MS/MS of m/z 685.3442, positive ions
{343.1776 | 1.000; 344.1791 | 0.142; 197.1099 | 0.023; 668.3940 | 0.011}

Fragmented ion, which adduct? [2M+H]+
Molecular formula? C18H22N4O3
Which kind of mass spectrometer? Bruker timsTOF Pro 2
Collision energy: 20 eV
CCS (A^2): 249.6
